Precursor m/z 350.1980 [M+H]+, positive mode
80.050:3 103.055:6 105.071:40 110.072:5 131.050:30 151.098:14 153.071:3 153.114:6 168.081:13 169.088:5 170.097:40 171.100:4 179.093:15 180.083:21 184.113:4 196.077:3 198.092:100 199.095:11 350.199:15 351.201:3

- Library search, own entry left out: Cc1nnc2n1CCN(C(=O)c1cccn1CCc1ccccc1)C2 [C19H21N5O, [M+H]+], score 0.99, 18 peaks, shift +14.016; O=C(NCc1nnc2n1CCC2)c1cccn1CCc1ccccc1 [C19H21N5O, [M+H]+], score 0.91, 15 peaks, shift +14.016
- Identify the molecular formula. C20H23N5O
- Fragment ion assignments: 198.092 C13H12NO+, 180.083 C13H10N+, 179.093 C8H11N4O+, 170.097 C12H12N+, 105.071 C8H9+
- Structure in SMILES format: CCc1nnc2n1CCN(C(=O)c1cccn1CCc1ccccc1)C2
- MS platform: Bruker timsTOF Pro 2
- Collision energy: 40 eV
- CCS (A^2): 176.8
